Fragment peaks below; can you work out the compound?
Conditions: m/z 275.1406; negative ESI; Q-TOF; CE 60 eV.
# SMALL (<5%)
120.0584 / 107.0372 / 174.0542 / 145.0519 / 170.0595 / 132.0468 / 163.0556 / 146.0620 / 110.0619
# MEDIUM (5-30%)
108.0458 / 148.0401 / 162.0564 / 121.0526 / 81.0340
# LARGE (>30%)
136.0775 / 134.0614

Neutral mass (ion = [M-H]-): 275.1406 + 1.0073 = 276.1479 Da.
Candidate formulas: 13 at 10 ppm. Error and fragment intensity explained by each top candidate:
C8H20N8OS -0.7 ppm, 96%
C15H20N2O3 +1.8 ppm, 99%
C9H21N6O2P +5.5 ppm, 87%
C8H17FN8O2 +7.3 ppm, 92%
Parsimony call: C15H20N2O3 (+1.8 ppm, RDBE 7) beats C8H20N8OS, which covers the fragments equally but needs more heteroatom kinds.
Peak-by-peak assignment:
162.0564 C9H8NO2-, loss of C6H11NO
148.0401 C8H6NO2-, loss of C7H13NO
136.0775 C8H10NO-, loss of C7H9NO2
134.0614 C8H8NO-, loss of C7H11NO2
121.0526 C7H7NO-, loss of C8H12NO2
120.0584 C8H8O-, loss of C7H11N2O2
108.0458 C6H6NO-, loss of C9H13NO2
81.0340 C5H5O-, loss of C10H14N2O2
Taken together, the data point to Cc1ccc(NC(=O)C2CCCCC(=O)N2)c(C)c1O (C15H20N2O3).
